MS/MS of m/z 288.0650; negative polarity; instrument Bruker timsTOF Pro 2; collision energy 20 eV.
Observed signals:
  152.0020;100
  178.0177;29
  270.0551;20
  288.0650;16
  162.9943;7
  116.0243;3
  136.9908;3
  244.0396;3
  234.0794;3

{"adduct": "[M-H]-", "formula": "C13H12ClN5O", "name": "5-chloro-6-{[(1S,2R,3R)-3-hydroxy-2-(1H-pyrazol-1-yl)cyclobutyl]amino}pyridine-3-carbonitrile", "smiles": "OC1CC(Nc2ncc(C#N)cc2Cl)C1n1cccn1"}
